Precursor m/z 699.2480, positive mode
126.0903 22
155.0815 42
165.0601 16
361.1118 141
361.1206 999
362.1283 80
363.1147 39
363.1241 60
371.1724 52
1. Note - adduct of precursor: [2M+Na]+
2. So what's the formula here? C16H22N2O4S
3. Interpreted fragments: 155.0815 C7H11N2O2+
4. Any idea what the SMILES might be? CCS(=O)(=O)c1ccc(NC(=O)CN2CCCCCC2=O)cc1
5. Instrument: Bruker timsTOF Pro 2
6. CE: 60 eV
7. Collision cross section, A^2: 260.6
